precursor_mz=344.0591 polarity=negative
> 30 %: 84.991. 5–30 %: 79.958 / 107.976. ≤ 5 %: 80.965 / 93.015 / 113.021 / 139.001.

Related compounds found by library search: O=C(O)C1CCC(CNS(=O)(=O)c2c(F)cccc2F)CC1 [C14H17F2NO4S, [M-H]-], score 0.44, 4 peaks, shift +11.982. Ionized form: [M-H]-. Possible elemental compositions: C12H15F4NO4S (+1.7 ppm), C15H12ClF4N3 (+2.3 ppm), C10H17F6NOS2 (+2.3 ppm), C21H15NS2 (+5.2 ppm), C15H18ClFNO3P (-9.6 ppm); 93 CHNOPSFCl formulas within 10 ppm. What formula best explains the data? C12H15F4NO4S. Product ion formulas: 93.015 C6H2F-, 84.991 CF3O-, 79.958 O3S-. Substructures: alcohol; sulfonamide; benzene ring; trifluoromethyl; aryl fluoride. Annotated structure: CCC(O)CCNS(=O)(=O)c1c(F)cccc1OC(F)(F)F. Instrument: Bruker timsTOF Pro 2. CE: 60 eV. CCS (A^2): 165.9.
